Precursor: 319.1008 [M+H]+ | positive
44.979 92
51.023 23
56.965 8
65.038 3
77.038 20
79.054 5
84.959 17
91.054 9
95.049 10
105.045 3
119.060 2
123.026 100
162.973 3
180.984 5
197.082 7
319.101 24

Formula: C18H14N4S
Smiles: c1ccc(CSc2ccc3nnc(-c4ccccc4)n3n2)cc1
Name: 6-(benzylthio)-3-phenyl-[1,2,4]triazolo[4,3-b]pyridazine
Instrument: Orbitrap ID-X, MSn scans merged into one pseudo-MS2
Collision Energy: merged NCE 20/30/40/60
